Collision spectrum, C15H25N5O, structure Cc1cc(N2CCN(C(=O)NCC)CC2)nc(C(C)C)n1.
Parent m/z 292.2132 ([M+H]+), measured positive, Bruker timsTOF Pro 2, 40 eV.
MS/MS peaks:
mz,intensity,formula
221.177,100,C12H21N4+
206.153,3,
178.135,23,C10H16N3+
165.125,3,
164.119,4,C9H14N3+
152.119,8,C8H14N3+
137.108,5,C8H13N2+
Ion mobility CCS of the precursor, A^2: 176.6
